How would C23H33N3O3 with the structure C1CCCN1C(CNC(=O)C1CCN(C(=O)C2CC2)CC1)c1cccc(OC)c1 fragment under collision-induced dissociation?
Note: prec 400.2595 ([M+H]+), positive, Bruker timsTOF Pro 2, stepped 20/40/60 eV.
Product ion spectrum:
Intense (above 30% of base peak):
112.076 [C6H10NO+], 329.186 [C19H25N2O3+], 400.260 [C23H34N3O3+]
Moderate (5-30%):
72.081 [C4H10N+], 84.081 [C5H10N+], 150.092 [C9H12NO+], 152.108 [C9H14NO+], 180.103 [C10H14NO2+], 261.160 [C15H21N2O2+]
Faint (below 5%):
69.034 [C4H5O+], 94.066 [C6H8N+], 110.061 [C6H8NO+]
CCS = 190.9
